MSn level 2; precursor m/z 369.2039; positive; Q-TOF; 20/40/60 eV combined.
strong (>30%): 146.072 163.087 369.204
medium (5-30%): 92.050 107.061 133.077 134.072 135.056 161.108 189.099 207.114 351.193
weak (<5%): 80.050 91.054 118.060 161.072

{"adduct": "[M+H]+", "neutral_mass": "368.1961", "formula": "C19H24N6O2", "smiles": "CCn1nc2c(c1C(=O)NCc1nnc3ccc(C)cn13)CC(C)OC2C"}
